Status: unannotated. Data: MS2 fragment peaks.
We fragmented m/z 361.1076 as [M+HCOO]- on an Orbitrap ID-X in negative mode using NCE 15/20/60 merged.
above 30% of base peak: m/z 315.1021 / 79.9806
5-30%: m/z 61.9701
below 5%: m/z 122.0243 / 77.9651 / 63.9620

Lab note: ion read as [M+HCOO]-, so M = 361.1076 - 44.9982 = 316.1094 Da.
Taking C13H20N2O5S from the 29 candidates at 5 ppm (+0.3 ppm error, RDBE 5).
Product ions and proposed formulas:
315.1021 C13H19N2O5S-, loss of formic acid from the adduct (CH2O2)
79.9806 H2NO2S-, loss of C14H19NO5
63.9620 O2S-, loss of C14H21N2O5
61.9701 NOS-, loss of C14H21NO6
We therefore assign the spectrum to CCC1(NC(=O)c2cc(S(N)(=O)=O)c(C)o2)CCOCC1, a compound of formula C13H20N2O5S.
